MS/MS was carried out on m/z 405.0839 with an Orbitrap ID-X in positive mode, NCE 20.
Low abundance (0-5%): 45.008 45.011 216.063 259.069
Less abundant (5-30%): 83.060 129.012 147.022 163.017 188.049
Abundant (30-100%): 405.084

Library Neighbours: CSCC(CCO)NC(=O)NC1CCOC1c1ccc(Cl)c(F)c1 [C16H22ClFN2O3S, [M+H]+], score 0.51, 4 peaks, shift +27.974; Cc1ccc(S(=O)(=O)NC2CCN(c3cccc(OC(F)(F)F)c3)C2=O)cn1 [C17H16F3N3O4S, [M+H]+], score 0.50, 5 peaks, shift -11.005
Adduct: [M+H]+
Candidate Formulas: C15H15F3N4O4S (0.0 ppm), C14H17ClF4N2O5 (+1.0 ppm), C16H20O10S (-2.7 ppm); 123 CHNOPSFCl formulas within 5 ppm
Formula: C15H15F3N4O4S
Fragments: 259.069 C11H10F3N2O2+, 188.049 C6H10N3O2S+, 163.017 C4H7N2O3S+, 147.022 C4H7N2O2S+, 129.012 C4H5N2OS+, 83.060 C4H7N2+
Smiles: Cn1cnc(S(=O)(=O)NC2CCN(c3cccc(OC(F)(F)F)c3)C2=O)c1
